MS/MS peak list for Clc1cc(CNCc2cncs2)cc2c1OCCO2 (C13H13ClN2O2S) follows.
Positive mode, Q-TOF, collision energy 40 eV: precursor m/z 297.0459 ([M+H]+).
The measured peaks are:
# m/z	intensity	Annotation
91.055	11	C7H7+
111.000	4	C6H4Cl+
119.049	3	C8H7O+
127.031	3	C7H8Cl+
138.995	4	C7H4ClO+
155.026	19	C8H8ClO+
157.006	26	C7H6ClO2+
165.011	10	C9H6ClO+
183.021	100	C9H8ClO2+
Ion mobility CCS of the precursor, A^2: 168.4
